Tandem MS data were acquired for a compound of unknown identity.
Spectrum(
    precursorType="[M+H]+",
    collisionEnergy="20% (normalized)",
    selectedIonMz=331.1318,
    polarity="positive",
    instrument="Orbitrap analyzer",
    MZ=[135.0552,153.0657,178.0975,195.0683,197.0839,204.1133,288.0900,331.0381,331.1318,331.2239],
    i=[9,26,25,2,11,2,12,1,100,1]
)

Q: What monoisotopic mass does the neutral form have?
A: 330.1247
Q: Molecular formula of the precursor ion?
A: C17H20ClN4O+
Q: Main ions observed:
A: 288.0900 C15H15ClN3O+; 197.0839 C10H14ClN2+; 178.0975 C9H12N3O+; 135.0552 C7H7N2O+
Q: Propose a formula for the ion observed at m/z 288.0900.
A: C15H15ClN3O+
Q: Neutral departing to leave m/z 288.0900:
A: C2H5N
Q: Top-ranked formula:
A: C17H19ClN4O
Q: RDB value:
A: 10
Q: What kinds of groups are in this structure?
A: amide, aniline nitrogen, benzene ring, piperazine, pyrazole, aryl chloride
Q: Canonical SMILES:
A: O=C(c1cc(C2CC2)[nH]n1)N1CCN(c2ccc(Cl)cc2)CC1
Q: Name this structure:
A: 1-(4-CHLOROPHENYL)-4-(3-CYCLOPROPYL-1H-PYRAZOLE-5-CARBONYL)PIPERAZINE
